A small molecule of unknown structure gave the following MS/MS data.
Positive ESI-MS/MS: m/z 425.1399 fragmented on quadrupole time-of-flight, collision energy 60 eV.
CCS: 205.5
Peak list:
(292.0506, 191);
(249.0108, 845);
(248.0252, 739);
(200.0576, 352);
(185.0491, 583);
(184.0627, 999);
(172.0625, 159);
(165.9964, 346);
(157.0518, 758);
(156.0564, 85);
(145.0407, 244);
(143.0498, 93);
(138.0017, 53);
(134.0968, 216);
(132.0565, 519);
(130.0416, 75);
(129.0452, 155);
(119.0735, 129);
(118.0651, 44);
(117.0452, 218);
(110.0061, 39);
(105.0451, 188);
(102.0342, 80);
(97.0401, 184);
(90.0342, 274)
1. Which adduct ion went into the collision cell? [M+H]+
2. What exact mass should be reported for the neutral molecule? 424.1318
3. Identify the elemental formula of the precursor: C20H21N6O3S+
4. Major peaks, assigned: 248.0252 C9H6N5O2S+, 184.0627 C9H6N5+, 157.0518 C8H5N4+
5. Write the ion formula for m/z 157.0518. C8H5N4+
6. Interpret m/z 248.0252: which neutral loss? C11H15NO
7. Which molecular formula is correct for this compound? C20H20N6O3S
8. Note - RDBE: 14
9. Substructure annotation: amide, tertiary amine, sulfonamide, benzene ring, piperazine
10. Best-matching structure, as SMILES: CN1CCN(C(=O)c2nc3n(n2)-c2ccccc2S(=O)(=O)N3)C(c2ccccc2)C1
